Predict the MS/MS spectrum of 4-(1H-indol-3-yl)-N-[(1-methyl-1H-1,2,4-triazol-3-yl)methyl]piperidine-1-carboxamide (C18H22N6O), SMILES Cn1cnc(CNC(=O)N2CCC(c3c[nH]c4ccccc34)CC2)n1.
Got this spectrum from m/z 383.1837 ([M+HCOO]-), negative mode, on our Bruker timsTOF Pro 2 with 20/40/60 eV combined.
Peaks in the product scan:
142.0661 | 6 [C10H8N-]; 155.0735 | 2; 199.1244 | 72 [C13H15N2-]; 337.1783 | 100 [C18H21N6O-]
